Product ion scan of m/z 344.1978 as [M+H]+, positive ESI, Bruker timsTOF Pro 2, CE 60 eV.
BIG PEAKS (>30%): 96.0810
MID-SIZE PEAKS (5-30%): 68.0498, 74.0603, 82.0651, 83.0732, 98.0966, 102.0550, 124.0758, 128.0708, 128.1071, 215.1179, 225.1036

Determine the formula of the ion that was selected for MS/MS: C19H26N3O3+
Dominant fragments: 225.1036 C14H13N2O+; 102.0550 C4H8NO2+; 98.0966 C6H12N+; 96.0810 C6H10N+; 83.0732 C5H9N+; 82.0651 C5H8N+; 74.0603 C3H8NO+; 68.0498 C4H6N+
Molecular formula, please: C19H25N3O3
Structure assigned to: methyl 2-(4-{[4-methyl-3-(4-methyl-1,3-oxazol-2-yl)phenyl]amino}piperidin-1-yl)acetate
In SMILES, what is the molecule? COC(=O)CN1CCC(Nc2ccc(C)c(-c3nc(C)co3)c2)CC1
